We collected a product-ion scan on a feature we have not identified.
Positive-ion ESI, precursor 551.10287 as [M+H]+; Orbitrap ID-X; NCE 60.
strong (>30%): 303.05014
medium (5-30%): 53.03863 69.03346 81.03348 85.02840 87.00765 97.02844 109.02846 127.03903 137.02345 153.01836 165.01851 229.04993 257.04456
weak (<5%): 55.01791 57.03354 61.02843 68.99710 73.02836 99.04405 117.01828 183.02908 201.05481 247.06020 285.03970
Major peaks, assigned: 303.05014 C15H11O7+; 257.04456 C14H9O5+; 153.01836 C7H5O4+; 109.02846 C6H5O2+; 87.00765 C3H3O3+; 85.02840 C4H5O2+; 81.03348 C5H5O+; 69.03346 C4H5O+
Which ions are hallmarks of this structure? 153.01836 = flavonoid A-ring RDA ion (1,3A+)
Which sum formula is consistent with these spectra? C24H22O15
Please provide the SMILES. O=C(O)CC(=O)OCC1OC(Oc2c(-c3ccc(O)c(O)c3)oc3cc(O)cc(O)c3c2=O)C(O)C(O)C1O
What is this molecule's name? Quercetin 3-O-malonylglucoside
